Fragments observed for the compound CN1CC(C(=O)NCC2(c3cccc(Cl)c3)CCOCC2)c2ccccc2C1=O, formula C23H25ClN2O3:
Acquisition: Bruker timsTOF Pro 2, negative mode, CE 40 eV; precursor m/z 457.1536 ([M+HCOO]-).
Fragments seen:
strong (>30%): 160.0770
medium (5-30%): 103.0552 158.0610
CCS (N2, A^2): 205.6
